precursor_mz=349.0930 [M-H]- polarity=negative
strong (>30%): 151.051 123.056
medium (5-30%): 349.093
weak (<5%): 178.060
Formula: C16H13F3N4O2
Precursor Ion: C16H12F3N4O2-
Fragments: 123.056 C6H7N2O-
Smiles: Cc1ncn(Cc2nc(-c3cccc(C(F)(F)F)c3)no2)c(=O)c1C
Instrument: Bruker timsTOF Pro 2
Collision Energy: 20 eV
Ccs: 180.7
